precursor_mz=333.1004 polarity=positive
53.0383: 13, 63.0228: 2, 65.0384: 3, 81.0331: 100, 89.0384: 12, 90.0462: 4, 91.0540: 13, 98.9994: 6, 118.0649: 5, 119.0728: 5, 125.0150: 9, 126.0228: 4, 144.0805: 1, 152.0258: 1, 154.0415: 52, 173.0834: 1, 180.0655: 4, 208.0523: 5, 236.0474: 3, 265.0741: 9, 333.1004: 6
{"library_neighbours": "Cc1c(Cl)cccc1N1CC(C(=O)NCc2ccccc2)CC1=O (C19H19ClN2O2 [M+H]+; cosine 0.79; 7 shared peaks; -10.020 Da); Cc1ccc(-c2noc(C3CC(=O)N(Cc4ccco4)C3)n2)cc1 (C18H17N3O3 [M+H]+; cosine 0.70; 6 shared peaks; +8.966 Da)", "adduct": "[M+H]+", "formula": "C17H17ClN2O3", "precursor_ion": "C17H18ClN2O3+", "fragments": "154.0415 C8H9ClN+, 81.0331 C5H5O+, 53.0383 C4H5+", "groups": "amide, lactam, benzene ring, furan, aryl chloride", "smiles": "Cc1ccc(N2CC(C(=O)NCc3ccco3)CC2=O)cc1Cl", "instrument": "Orbitrap ID-X, MSn scans merged into one pseudo-MS2", "collision_energy": "NCE 20/30/40/60 merged"}
